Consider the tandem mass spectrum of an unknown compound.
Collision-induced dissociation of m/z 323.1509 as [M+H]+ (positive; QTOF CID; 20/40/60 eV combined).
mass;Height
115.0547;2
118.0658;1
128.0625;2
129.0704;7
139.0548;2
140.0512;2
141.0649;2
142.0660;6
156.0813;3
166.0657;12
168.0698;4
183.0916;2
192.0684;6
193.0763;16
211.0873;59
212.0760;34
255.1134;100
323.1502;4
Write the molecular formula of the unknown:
C18H18N4O2
Which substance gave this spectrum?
N-[2-(1H-imidazol-1-yl)ethyl]-6-(3-methylphenyl)-2-oxo-1,2-dihydropyridine-3-carboxamide
Proposed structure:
Cc1cccc(-c2ccc(C(=O)NCCn3ccnc3)c(=O)[nH]2)c1
